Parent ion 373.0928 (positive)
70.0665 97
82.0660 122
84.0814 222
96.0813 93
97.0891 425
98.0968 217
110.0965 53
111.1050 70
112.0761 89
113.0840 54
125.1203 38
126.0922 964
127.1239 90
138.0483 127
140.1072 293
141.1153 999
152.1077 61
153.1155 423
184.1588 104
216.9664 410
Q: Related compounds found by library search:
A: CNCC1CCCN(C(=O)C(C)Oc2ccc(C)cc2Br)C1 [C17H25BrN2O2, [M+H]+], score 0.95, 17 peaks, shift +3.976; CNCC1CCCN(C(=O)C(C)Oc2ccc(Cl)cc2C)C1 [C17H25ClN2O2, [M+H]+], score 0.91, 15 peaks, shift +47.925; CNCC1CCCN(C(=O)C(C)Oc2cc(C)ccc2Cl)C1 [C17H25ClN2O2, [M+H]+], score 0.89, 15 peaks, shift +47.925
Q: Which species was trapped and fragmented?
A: [M+H]+
Q: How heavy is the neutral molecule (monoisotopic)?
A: 372.0849
Q: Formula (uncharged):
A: C16H22BrFN2O2
Q: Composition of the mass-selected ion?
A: C16H23BrFN2O2+
Q: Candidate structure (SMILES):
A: CNCC1CCCN(C(=O)C(C)Oc2ccc(F)cc2Br)C1
Q: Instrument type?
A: Bruker timsTOF Pro 2
Q: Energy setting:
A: 40 eV
Q: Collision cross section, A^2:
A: 173.1
